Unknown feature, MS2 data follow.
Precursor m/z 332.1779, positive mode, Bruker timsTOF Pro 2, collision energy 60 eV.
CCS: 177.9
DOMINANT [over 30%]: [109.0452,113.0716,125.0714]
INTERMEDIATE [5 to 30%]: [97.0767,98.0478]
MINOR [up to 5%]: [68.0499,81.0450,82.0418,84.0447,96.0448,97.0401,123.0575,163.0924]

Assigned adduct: [M+H]+. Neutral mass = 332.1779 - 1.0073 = 331.1706 Da.
Elemental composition C18H22FN3O2 (+3.1 ppm, RDBE 9), picked from 36 formulas within 10 ppm.
The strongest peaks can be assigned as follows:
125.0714 C6H9N2O+, loss of C12H14FNO
113.0716 C5H9N2O+, loss of C13H14FNO
109.0452 C7H6F+, loss of C11H17N3O2; fluorobenzyl
98.0478 C4H6N2O+, loss of C14H17FNO
97.0767 C5H9N2+, loss of C13H14FNO2
Structural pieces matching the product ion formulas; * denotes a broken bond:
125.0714 *Cc1cn(C)nc1OC
113.0716 *c1cn(C)nc1OC
97.0767 *Cc1cn(C)nc1*
In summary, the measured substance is COc1nn(C)cc1CNC(=O)C1(c2ccc(F)cc2)CCCC1, of composition C18H22FN3O2.
